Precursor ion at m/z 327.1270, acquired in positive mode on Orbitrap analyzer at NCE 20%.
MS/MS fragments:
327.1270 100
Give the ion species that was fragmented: [M+H]+. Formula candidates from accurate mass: C16H20ClFN2O2 (0.0 ppm), C17H18N4OS (-1.3 ppm), C14H24F2O2S2 (+3.5 ppm); 26 CHNOPSFCl formulas within 5 ppm. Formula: C17H18N4OS. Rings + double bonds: 11.
